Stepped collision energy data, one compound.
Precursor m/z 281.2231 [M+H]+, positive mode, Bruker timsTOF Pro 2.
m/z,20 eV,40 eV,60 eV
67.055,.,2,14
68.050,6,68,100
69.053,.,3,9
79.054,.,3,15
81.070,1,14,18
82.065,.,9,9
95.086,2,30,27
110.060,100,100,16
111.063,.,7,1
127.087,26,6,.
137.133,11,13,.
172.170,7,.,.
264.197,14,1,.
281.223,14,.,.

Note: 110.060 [C6H8NO+] is the top peak at low CE, replaced by 68.050 [C4H6N+] once the energy is high.
Formula: C16H28N2O2
Smiles: Cc1noc(C)c1CNC1(CO)CC(C)CC(C)(C)C1
